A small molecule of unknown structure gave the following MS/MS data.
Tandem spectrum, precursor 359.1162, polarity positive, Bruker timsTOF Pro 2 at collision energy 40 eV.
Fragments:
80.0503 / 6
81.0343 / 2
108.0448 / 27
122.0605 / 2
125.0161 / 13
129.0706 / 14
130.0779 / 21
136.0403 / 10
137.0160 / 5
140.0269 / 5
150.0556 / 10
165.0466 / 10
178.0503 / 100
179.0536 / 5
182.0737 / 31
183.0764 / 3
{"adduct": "[M+H]+", "formula": "C19H19ClN2O3", "smiles": "CC(=O)Nc1ccc(O)c(C(=O)NCC2(c3cccc(Cl)c3)CC2)c1"}
